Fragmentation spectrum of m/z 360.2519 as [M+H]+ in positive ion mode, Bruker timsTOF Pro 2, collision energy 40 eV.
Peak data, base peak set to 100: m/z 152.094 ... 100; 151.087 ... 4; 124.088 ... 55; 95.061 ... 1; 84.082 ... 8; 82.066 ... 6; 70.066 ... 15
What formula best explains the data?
C18H29N7O
Functional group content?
tertiary amine; pyridine; pyrrolidine
Deduced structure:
CN(C)Cc1cc(OC2CCN(Cc3nnnn3C(C)(C)C)C2)ccn1
Name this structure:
{[4-({1-[(1-tert-butyl-1H-1,2,3,4-tetrazol-5-yl)methyl]pyrrolidin-3-yl}oxy)pyridin-2-yl]methyl}dimethylamine
